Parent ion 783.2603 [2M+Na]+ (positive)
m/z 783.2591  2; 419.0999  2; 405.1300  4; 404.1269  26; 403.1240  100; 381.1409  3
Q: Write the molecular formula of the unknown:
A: C19H19F3N2O3
Q: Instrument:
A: Bruker timsTOF Pro 2
Q: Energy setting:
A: 20/40/60 eV combined
Q: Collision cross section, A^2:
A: 271.0
